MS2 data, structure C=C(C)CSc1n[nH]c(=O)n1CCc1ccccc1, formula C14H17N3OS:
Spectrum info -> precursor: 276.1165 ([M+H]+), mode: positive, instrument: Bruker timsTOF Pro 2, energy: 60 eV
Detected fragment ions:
strong (>30%): 77.0386 [C6H5+] 79.0542 [C6H7+] 103.0543 [C8H7+] 105.0701 [C8H9+]
weak (<5%): 91.0532 [C7H7+]
